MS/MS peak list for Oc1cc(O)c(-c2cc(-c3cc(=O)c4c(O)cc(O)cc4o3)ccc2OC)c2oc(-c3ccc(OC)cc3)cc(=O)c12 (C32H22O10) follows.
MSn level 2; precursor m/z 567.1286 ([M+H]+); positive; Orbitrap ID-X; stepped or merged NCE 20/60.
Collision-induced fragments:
(135.044 999) = C8H7O2+; (567.129 118) = C32H23O10+; (121.028 117); (153.018 94) = C7H5O4+; (283.061 58) = C16H11O5+; (95.049 43) = C6H7O+; (125.060 32); (297.077 30); (133.065 27); (159.044 22)
